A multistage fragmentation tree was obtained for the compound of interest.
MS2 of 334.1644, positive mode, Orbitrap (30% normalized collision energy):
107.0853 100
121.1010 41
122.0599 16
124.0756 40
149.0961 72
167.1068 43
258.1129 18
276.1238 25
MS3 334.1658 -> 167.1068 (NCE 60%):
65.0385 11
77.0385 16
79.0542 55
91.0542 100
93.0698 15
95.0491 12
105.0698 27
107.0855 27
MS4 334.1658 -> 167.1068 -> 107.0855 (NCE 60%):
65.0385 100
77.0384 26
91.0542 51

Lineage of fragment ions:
C18H24NO5+ -(C8H9NO3)-> C10H15O2+ -(C2H4O2)-> C8H11+
- How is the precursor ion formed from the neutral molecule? [M+H]+
- What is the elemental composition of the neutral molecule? C18H23NO5
- Identity: N-(4-methoxyphenyl)-7,7-dimethyl-2-oxo-1,8-dioxaspiro[4.5]decane-4-carboxamide
- Deduced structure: C1CC2(CC(C)(C)O1)OC(=O)CC2C(=O)Nc1ccc(OC)cc1
